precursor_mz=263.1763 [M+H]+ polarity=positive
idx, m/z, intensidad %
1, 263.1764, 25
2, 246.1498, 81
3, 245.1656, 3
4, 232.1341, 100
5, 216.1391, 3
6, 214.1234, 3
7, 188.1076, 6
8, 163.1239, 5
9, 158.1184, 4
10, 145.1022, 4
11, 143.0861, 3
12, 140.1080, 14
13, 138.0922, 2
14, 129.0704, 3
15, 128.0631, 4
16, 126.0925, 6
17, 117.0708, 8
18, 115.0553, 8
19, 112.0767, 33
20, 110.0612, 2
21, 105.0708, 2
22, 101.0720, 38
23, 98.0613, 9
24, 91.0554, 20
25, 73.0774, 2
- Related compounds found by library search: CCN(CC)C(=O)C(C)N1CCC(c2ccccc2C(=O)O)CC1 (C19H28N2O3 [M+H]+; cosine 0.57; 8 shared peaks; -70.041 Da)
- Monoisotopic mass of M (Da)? 262.1681
- Assigned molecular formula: C15H22N2O2
- Predicted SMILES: CN(CCN)C(=O)C1CCCOC1c1ccccc1
- Which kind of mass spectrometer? Bruker timsTOF Pro 2
- Which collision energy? 20/40/60 eV combined
- Collision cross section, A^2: 161.4
